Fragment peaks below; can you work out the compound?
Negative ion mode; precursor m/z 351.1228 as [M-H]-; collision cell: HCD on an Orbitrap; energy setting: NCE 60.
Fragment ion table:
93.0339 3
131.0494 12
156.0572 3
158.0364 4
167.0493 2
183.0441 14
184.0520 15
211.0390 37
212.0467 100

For [M-H]- the neutral molecule weighs 351.1228 + 1.0073 = 352.1301.
5 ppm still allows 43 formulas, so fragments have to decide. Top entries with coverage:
C15H21N4O4P +0.1 ppm, 100%
C14H17FN6O4 +1.5 ppm, 100%
C21H20O5 -2.8 ppm, 100%
C19H19F3O3 +4.1 ppm, 100%
Rather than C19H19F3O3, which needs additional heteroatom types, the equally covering C21H20O5 is selected (-2.8 ppm, RDBE 12).
Fragments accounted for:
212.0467 C13H8O3-, loss of C8H11O2
211.0390 C13H7O3-, loss of C8H12O2
184.0520 C12H8O2-, loss of C9H11O3
183.0441 C12H7O2-, loss of C9H12O3
158.0364 C10H6O2-, loss of C11H13O3
131.0494 C9H7O-, loss of C12H12O4
93.0339 C6H5O-, loss of C15H14O4
The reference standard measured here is 5-(4-(4-(Prop-2-yn-1-yloxy)benzoyl)phenoxy)pentanoic acid, C21H20O5, C#CCOc1ccc(C(=O)c2ccc(OCCCCC(=O)O)cc2)cc1.
